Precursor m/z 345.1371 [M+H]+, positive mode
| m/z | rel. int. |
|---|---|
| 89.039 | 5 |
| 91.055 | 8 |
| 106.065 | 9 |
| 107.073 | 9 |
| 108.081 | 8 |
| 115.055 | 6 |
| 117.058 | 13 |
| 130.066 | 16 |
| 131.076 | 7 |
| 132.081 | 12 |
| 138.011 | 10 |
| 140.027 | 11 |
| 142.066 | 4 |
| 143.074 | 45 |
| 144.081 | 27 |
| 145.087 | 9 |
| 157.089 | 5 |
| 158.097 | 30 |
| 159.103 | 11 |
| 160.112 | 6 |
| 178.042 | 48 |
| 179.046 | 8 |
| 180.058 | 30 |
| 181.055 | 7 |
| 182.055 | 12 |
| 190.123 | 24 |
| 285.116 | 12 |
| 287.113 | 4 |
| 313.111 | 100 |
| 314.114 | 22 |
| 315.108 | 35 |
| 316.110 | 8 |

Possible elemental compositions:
C19H21ClN2O2 (+1.9 ppm), C10H25N4O5PS (+4.3 ppm), C9H18F6N4O3 (+4.4 ppm), C13H16N10S (+5.3 ppm), C11H26Cl2N6S (-5.4 ppm); 74 CHNOPSFCl formulas within 10 ppm
From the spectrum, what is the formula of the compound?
C19H21ClN2O2
Proposed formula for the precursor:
C19H22ClN2O2+
Which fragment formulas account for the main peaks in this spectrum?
313.111 C18H18ClN2O+, 190.123 C12H16NO+, 180.058 C10H11ClN+, 178.042 C10H9ClN+, 158.097 C11H12N+, 144.081 C10H10N+, 143.074 C10H9N+, 130.066 C9H8N+
What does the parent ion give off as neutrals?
CH4O (methanol) to 313.111
Elucidated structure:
COCc1cccc(NC2CCCN(c3ccccc3Cl)C2=O)c1
Which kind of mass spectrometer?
Bruker timsTOF Pro 2
Collision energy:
20/40/60 eV combined
CCS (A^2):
183.8
